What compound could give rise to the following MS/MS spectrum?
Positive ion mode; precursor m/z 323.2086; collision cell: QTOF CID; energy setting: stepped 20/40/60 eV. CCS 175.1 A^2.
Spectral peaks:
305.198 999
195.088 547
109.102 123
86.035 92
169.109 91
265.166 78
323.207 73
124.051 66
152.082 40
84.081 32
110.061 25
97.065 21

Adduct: [M+H]+
Formula: C16H26N4O3
Smiles: CC1(C)CC(C(=O)N2CCC(n3cn[nH]c3=O)CC2)C(C)(C)O1
Name: 4-[1-(2,2,5,5-tetramethyloxolane-3-carbonyl)piperidin-4-yl]-4,5-dihydro-1H-1,2,4-triazol-5-one
